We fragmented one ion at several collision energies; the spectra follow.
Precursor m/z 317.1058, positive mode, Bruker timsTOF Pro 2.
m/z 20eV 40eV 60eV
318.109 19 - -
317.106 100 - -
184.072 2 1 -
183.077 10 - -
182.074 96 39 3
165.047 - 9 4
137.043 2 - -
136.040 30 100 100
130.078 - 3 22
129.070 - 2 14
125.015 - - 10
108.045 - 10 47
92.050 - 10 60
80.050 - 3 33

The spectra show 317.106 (C17H18ClN2O2+) as the strongest signal at low energy, with 136.040 (C7H6NO2+) taking its place at high energy.
{"adduct": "[M+H]+", "fragments": "182.074 C10H13ClN+; 136.040 C7H6NO2+; 130.078 C10H10+; 129.070 C10H9+; 108.045 C6H6NO+; 92.050 C6H6N+; 80.050 C5H6N+", "formula": "C17H17ClN2O2", "name": "3-[3-(3-chlorophenyl)pyrrolidine-1-carbonyl]-5-methylpyridin-4-ol", "smiles": "Cc1cncc(C(=O)N2CCC(c3cccc(Cl)c3)C2)c1O"}
